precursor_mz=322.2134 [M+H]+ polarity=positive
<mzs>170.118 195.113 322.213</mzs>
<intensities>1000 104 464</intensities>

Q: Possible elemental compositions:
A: C17H27N3O3 (+2.7 ppm), C16H32ClNO3 (-3.0 ppm), C17H30ClF2N (+8.2 ppm); 15 CHNOPSFCl formulas within 10 ppm
Q: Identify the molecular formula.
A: C17H27N3O3
Q: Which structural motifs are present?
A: carboxylic acid; tertiary amine; piperidine
Q: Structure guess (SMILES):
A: CC1CC(C(=O)O)CC(C)N1Cc1noc(C2CCCCC2)n1
Q: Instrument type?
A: Bruker timsTOF Pro 2
Q: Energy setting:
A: 20 eV
Q: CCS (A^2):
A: 182.3
